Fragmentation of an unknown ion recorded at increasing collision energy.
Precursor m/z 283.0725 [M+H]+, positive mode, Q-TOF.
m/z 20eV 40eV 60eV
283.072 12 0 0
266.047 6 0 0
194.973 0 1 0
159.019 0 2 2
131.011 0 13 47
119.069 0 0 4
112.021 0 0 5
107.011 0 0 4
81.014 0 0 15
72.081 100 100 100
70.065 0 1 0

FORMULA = C10H13F3N2O2S
NAME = N-(1-amino-2-methylpropan-2-yl)-3,4,5-trifluorobenzene-1-sulfonamide
SMILES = CC(C)(CN)NS(=O)(=O)c1cc(F)c(F)c(F)c1
